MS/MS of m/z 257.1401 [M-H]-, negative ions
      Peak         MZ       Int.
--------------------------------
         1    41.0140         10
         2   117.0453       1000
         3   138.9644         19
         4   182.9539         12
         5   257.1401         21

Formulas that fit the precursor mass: C13H22O5 (+2.5 ppm), C14H18N4O (-2.7 ppm), C7H15FN10 (+3.3 ppm), C6H20ClFN8 (-3.8 ppm); 6 CHNOPSFCl formulas within 5 ppm
Give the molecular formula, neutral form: C14H18N4O
Can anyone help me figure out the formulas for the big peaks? 117.0453 C7H5N2-
Groups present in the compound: amide, secondary amine, benzene ring, piperidine, pyrazole
Tentative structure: O=C(NCC1CCCNC1)c1n[nH]c2ccccc12
MS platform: Orbitrap ID-X
CE: NCE 45
